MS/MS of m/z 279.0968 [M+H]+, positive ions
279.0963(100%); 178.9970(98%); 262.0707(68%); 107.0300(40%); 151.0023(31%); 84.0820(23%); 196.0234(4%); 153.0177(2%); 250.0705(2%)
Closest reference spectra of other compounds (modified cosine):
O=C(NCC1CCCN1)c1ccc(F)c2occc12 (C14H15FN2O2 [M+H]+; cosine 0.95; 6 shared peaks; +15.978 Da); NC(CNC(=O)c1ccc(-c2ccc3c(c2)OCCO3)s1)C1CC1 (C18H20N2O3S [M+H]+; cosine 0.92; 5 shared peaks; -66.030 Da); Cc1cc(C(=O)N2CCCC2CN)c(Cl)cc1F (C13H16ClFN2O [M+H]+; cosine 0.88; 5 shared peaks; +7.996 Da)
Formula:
C14H15FN2OS
Identify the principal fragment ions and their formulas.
262.0707 C14H13FNOS+; 178.9970 C9H4FOS+; 151.0023 C8H4FS+
Functional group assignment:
amide; primary amine; benzene ring; pyrrolidine; thiophene; aryl fluoride
Enter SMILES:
NCC1CCCN1C(=O)c1cc2cc(F)ccc2s1
Which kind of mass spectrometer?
Bruker timsTOF Pro 2
Which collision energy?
20/40/60 eV combined
CCS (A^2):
166.8
